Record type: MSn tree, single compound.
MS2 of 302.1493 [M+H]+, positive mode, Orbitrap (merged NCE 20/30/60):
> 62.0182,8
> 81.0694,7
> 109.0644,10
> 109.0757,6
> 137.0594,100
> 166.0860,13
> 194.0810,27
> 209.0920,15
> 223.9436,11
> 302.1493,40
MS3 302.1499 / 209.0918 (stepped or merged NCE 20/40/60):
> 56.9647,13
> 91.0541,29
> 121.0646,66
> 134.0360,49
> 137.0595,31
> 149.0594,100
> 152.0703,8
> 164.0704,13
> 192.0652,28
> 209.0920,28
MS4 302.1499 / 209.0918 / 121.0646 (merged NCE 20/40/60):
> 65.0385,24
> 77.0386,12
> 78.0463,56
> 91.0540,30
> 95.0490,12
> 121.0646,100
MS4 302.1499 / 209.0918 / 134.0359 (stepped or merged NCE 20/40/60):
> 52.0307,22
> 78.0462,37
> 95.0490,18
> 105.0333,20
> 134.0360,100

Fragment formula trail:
C16H20N3O3+, minus C6H7N gives C10H13N2O3+, minus C2H4N2O2 gives C8H9O+
C16H20N3O3+, minus C6H7N gives C10H13N2O3+, minus C2H7N2O gives C8H6O2+
Which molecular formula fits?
C16H19N3O3
Name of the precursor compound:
2-(2-methoxy-6-{[(pyridin-3-ylmethyl)amino]methyl}phenoxy)acetamide
Candidate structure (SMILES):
c1ncccc1CNCc1cccc(OC)c1OCC(N)=O
